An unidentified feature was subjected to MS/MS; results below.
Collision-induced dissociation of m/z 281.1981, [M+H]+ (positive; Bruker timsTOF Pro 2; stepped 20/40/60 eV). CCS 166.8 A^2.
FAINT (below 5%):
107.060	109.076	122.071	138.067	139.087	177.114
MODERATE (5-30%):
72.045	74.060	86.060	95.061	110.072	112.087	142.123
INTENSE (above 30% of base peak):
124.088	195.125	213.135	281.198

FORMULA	C14H24N4O2
NAME	N-(3,5-dimethyl-1H-pyrazol-4-yl)-2-(3-ethyl-3-methylmorpholin-4-yl)acetamide
SMILES	N(C(=O)CN1CCOCC1(C)CC)c1c(C)n[nH]c1C
